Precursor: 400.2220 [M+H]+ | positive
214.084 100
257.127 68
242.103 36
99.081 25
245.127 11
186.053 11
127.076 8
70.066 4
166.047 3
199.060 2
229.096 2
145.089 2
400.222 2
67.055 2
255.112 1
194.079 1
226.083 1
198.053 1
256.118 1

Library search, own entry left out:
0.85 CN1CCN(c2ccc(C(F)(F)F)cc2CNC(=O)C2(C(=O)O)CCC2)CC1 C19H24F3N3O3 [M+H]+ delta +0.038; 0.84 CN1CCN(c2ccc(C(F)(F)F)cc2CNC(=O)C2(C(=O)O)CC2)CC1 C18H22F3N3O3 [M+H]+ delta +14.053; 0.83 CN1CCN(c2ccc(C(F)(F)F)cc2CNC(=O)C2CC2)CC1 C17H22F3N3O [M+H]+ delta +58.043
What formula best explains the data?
C20H28F3N3O2
Structure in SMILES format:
COCC1(C(=O)NCc2cc(C(F)(F)F)ccc2N2CCN(C)CC2)CCC1
MS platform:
Bruker timsTOF Pro 2
Collision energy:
40 eV
CCS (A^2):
189.4
